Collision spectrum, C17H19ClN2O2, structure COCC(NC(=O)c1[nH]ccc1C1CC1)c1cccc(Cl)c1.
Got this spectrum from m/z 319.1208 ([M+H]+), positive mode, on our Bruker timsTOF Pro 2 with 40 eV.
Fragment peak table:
- Large [above 30% of base peak]: 106.066
- Medium [5-30%]: 79.055, 169.042, 137.016, 77.039
- Small [below 5%]: 105.070, 139.031
